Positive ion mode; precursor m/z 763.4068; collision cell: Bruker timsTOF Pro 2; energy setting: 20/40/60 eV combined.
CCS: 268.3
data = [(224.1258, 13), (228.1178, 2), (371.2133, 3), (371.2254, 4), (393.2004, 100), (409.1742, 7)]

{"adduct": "[2M+Na]+", "formula": "C18H30N2O6", "fragments": "393.2004 C18H30N2NaO6+, 224.1258 C10H19NNaO3+", "smiles": "CCOC(=O)C1(COC)CCN(C(=O)NC2CCC(C(=O)O)CC2)CC1"}
